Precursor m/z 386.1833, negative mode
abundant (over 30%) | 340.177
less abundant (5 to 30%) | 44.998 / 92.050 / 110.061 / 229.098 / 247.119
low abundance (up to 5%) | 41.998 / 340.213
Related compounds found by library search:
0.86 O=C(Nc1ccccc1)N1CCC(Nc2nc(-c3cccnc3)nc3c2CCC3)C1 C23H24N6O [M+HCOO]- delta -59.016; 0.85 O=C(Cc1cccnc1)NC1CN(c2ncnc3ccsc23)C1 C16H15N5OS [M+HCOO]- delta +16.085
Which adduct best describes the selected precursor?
[M+HCOO]-
What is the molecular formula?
C18H23N5O2
Which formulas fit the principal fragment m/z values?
340.177 C18H22N5O2-, 247.119 C12H15N4O2-, 229.098 C13H13N2O2-, 110.061 C6H8NO-, 92.050 C6H6N-
Connectivity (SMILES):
CN(C(=O)C1CCCN(C(=O)Nc2ccccc2)C1)c1cnn(C)c1
Identified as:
N3-methyl-N3-(1-methyl-1H-pyrazol-4-yl)-N1-phenylpiperidine-1,3-dicarboxamide
Which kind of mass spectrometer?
Orbitrap ID-X
Energy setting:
NCE 20
